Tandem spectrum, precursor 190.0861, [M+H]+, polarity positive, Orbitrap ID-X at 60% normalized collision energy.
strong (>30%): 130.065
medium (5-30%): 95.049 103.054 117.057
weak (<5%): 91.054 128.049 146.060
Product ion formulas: 130.065 C9H8N+; 128.049 C9H6N+; 117.057 C8H7N+. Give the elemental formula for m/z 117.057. C8H7N+. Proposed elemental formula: C11H11NO2. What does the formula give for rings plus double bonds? 7. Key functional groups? carboxylic acid; benzene ring; indole. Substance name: 3-(1H-indol-1-yl)propanoic acid. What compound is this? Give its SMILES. O=C(O)CCn1ccc2ccccc21.
